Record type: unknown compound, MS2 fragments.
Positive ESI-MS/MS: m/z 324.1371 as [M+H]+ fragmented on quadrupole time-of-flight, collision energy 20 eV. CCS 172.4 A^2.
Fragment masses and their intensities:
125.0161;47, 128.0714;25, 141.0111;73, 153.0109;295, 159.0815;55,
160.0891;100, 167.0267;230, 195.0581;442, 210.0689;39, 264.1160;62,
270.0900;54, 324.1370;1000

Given [M+H]+, one obtains M = 324.1371 - 1.0073 = 323.1298 Da.
Of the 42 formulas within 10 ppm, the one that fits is C17H22ClNO3 (+3.1 ppm, RDBE 7).
With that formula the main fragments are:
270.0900 C13H17ClNO3+, loss of C4H6
264.1160 C15H19ClNO+, loss of acetic acid (C2H4O2)
195.0581 C11H12ClO+, loss of C6H11NO2
167.0267 C9H8ClO+, loss of C8H15NO2
159.0815 C11H11O+, loss of C6H12ClNO2
153.0109 C8H6ClO+, loss of C9H17NO2
141.0111 C7H6ClO+, loss of C10H17NO2
Here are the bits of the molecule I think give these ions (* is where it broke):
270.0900 *Oc1ccc(Cl)cc1CN1CCCC1CC(=O)O
264.1160 *C1CCCN1Cc1cc(Cl)ccc1OCC1CC1
195.0581 *Cc1cc(Cl)ccc1OCC1CC1
159.0815 *Cc1cc(*)ccc1OCC1CC1
The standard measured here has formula C17H22ClNO3 and structure O=C(O)CC1CCCN1Cc1cc(Cl)ccc1OCC1CC1.
